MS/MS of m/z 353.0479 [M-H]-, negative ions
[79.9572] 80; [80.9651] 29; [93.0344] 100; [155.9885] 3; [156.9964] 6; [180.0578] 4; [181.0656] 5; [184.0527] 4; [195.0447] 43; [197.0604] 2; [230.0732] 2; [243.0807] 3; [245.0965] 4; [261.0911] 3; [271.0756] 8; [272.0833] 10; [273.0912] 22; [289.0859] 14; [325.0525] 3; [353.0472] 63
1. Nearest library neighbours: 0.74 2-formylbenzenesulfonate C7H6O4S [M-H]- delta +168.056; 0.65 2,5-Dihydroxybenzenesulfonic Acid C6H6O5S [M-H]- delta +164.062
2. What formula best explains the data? C19H14O5S
3. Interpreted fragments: 195.0447 C13H7O2-; 93.0344 C6H5O-; 79.9572 O3S-
4. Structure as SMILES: O=C1C=CC(=C(c2ccc(O)cc2)c2ccccc2S(=O)(=O)O)C=C1
5. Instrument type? Orbitrap ID-X
6. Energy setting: NCE 45
